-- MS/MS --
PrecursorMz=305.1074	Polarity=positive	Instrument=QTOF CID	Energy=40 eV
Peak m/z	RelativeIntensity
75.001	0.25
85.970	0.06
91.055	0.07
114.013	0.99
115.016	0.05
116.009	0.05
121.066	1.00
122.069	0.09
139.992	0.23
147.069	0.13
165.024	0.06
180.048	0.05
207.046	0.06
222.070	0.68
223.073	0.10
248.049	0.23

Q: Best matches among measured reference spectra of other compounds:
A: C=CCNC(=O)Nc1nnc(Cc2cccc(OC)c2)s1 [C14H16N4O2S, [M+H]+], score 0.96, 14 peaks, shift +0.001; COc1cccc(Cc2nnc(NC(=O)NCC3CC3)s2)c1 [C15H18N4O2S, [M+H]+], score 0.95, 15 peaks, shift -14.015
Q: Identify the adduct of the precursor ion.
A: [M+H]+
Q: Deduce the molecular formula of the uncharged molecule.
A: C14H16N4O2S
Q: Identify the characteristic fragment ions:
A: 91.055 = benzyl/tropylium
Q: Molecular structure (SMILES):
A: COc1cccc(Cc2nnc(NC(=O)NC3CC3)s2)c1
Q: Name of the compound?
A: 3-cyclopropyl-1-{5-[(3-methoxyphenyl)methyl]-1,3,4-thiadiazol-2-yl}urea
